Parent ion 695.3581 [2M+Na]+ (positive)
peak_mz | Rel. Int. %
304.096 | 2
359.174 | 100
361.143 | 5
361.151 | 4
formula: C21H24N2O2
precursor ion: C42H48N4NaO4+
instrument: Bruker timsTOF Pro 2
collision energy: 20/40/60 eV combined
ccs: 250.3
